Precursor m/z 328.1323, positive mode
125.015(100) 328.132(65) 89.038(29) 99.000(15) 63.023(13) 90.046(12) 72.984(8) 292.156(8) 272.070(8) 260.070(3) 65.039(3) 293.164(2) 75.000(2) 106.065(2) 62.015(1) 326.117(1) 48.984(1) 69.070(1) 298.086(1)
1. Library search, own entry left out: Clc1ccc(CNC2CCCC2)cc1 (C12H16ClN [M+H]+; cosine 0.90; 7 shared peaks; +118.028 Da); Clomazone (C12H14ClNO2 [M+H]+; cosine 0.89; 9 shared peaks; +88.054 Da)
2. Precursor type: [M+H]+
3. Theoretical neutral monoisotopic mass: 327.1251
4. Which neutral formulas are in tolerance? C17H18ClN5 (-0.2 ppm), C14H18F5NO2 (-2.3 ppm), C11H19F2N3O6 (+2.5 ppm); 24 CHNOPSFCl formulas within 5 ppm
5. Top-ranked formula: C17H18ClN5
6. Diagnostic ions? 125.015 = chlorobenzyl
7. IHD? 11
8. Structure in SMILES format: c1nc(N2CCCCC2)c2cnn(Cc3ccc(Cl)cc3)c2n1
9. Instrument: Orbitrap ID-X, MSn scans merged into one pseudo-MS2
10. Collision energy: merged NCE 20/40/60
